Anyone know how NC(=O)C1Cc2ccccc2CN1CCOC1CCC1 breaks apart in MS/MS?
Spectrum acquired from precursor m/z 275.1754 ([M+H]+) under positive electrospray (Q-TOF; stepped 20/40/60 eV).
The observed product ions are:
103.055 0.04 = C8H7+
115.055 0.06 = C9H7+
117.070 0.05 = C9H9+
130.065 0.15 = C9H8N+
132.081 0.05 = C9H10N+
144.081 0.05 = C10H10N+
158.097 0.11 = C11H12N+
160.113 0.08 = C11H14N+
174.092 0.14 = C11H12NO+
176.107 0.09 = C11H14NO+
186.092 0.05 = C12H12NO+
188.107 0.03 = C12H14NO+
203.119 0.03 = C12H15N2O+
228.139 0.03 = C15H18NO+
230.155 1.00 = C15H20NO+
275.176 0.23 = C16H23N2O2+
